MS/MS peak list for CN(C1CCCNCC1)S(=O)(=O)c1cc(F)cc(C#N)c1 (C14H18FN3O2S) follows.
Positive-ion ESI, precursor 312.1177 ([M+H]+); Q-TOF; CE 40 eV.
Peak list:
69.070:6 70.065:2 79.054:2 81.070:5 98.097:100 189.138:5
Ion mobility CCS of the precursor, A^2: 174.0
